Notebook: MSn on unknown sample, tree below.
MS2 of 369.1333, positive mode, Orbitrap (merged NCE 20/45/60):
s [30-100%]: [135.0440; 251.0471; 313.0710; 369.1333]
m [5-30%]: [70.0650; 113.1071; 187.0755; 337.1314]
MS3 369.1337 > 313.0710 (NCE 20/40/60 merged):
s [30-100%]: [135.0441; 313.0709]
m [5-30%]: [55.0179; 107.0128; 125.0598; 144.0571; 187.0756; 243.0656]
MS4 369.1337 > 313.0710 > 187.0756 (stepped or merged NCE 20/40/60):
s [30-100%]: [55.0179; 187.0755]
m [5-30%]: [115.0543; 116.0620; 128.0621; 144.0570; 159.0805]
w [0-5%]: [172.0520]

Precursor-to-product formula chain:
C21H21O6+ -(C4H8)-> C17H13O6+
1. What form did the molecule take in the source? [M+H]+
2. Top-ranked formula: C21H20O6
3. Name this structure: Icaritin
4. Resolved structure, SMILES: COc1ccc(-c2oc3c(CC=C(C)C)c(O)cc(O)c3c(=O)c2O)cc1
